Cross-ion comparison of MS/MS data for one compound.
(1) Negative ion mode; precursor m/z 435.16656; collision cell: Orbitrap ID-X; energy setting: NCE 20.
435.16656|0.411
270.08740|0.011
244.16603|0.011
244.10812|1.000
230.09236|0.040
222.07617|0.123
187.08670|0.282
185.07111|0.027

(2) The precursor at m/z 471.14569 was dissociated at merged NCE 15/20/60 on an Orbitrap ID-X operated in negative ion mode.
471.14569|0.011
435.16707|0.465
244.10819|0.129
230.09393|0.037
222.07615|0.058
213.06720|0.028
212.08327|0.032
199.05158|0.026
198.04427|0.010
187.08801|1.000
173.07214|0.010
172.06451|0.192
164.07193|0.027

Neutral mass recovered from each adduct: 436.1738 from 435.16656 as [M-H]-, 436.1763 from 471.14569 as [M+Cl]-.
formula: C23H24N4O5
fragments: from the [M+Cl]- precursor, 435.16707 C23H23N4O5-; 244.10819 C13H14N3O2-; 230.09393 C12H12N3O2-; 212.08327 C12H10N3O-; 187.08801 C11H11N2O-
name: ETHYL 3-(2-{3-[2-(METHYLCARBAMOYL)ETHYL]-2-OXO-1,2-DIHYDROQUINOXALIN-1-YL}ACETAMIDO)BENZOATE
smiles: CCOC(=O)c1cccc(NC(=O)Cn2c(=O)c(CCC(=O)NC)nc3ccccc32)c1
